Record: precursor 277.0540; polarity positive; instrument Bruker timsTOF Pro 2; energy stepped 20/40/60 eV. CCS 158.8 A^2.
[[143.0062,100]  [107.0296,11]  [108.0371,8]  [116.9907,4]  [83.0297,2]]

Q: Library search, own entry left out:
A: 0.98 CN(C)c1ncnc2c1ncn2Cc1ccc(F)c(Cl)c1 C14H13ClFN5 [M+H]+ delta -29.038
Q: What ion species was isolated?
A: [M+H]+
Q: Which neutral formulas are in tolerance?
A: C14H10ClFN2O (+0.6 ppm), C15H8N4S (-0.9 ppm), C11H11ClF2N2O2 (-3.6 ppm), C9H19Cl2O3P (+6.7 ppm); 47 CHNOPSFCl formulas within 10 ppm
Q: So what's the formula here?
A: C14H10ClFN2O
Q: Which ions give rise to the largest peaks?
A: 143.0062 C7H5ClF+, 108.0371 C7H5F+, 107.0296 C7H4F+
Q: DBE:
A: 10
Q: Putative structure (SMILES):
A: Cc1ccn(Cc2ccc(F)cc2Cl)c(=O)c1C#N
